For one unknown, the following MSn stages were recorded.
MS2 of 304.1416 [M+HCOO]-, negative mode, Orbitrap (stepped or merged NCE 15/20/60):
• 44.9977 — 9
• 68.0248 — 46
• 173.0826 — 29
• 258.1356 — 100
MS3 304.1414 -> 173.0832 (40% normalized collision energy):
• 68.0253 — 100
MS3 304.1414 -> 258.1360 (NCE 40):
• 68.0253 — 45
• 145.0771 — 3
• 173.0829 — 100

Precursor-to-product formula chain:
C14H18N5O3- -(C5H9NO3)-> C9H9N4-
C14H18N5O3- -(CH2O2)-> C13H16N5O-
Predicted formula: C13H17N5O
Output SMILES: CC(CN)C(=O)Nc1cccc(Cn2cncn2)c1
